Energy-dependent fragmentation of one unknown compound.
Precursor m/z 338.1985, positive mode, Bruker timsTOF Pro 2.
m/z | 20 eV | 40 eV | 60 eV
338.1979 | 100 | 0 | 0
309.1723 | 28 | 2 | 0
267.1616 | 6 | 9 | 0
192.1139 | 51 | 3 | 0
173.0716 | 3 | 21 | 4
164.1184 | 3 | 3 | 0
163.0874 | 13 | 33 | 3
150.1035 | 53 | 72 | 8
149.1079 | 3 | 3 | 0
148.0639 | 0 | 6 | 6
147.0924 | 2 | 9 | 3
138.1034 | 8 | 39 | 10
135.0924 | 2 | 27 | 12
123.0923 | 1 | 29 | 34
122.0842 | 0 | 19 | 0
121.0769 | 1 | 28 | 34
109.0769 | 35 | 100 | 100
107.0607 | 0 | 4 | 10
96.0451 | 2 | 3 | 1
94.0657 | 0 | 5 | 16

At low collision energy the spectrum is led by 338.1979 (C19H24N5O+); at high energy, 109.0769 (C6H9N2+) takes over.
What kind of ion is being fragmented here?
[M+H]+
Major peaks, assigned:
309.1723 C18H21N4O+, 173.0716 C10H9N2O+, 150.1035 C8H12N3+, 138.1034 C7H12N3+, 135.0924 C8H11N2+, 123.0923 C7H11N2+, 122.0842 C7H10N2+, 121.0769 C7H9N2+
MolecularFormula:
C19H23N5O
Structure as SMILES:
CCc1ccc(-c2noc(C3CNCC3c3cnn(C)c3C)n2)cc1
